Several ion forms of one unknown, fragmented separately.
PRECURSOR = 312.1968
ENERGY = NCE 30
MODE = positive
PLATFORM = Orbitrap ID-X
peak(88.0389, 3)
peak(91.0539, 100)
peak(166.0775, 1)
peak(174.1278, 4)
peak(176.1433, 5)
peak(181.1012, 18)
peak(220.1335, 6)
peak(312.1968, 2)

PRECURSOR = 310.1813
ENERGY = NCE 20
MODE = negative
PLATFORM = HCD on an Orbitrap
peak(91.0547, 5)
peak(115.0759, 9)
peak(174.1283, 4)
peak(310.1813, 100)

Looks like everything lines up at 311.1895 from 312.1968 as [M+H]+, 311.1886 from 310.1813 as [M-H]- neutral.
1. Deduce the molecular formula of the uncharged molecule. C20H25NO2
2. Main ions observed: from the [M-H]- precursor, 174.1283 C12H16N-; 115.0759 C6H11O2-; 91.0547 C7H7-
3. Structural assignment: CC(C)CC(C(=O)O)N(Cc1ccccc1)Cc1ccccc1
4. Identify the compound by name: N,N-dibenzylleucine
